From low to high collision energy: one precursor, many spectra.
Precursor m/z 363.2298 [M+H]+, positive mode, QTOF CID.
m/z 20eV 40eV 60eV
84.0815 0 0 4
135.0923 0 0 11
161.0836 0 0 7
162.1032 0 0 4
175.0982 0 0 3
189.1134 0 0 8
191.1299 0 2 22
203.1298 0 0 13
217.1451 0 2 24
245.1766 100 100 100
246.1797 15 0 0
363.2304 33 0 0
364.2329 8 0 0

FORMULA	C21H26N6
SMILES	c1cccc2ncn(CC3CCCN3c3cc(N4CCCCC4)ncn3)c12
NAME	1-({1-[6-(piperidin-1-yl)pyrimidin-4-yl]pyrrolidin-2-yl}methyl)-1H-1,3-benzodiazole
